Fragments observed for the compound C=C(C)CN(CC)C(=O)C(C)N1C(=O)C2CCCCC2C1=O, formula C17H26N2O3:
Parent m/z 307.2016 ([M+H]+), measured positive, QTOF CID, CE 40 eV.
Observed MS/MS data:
180.1024:100|152.1075:8|124.1125:6|109.1015:17|109.0651:10|100.1122:3|95.0491:2|81.0701:12|70.0291:16|67.0547:3
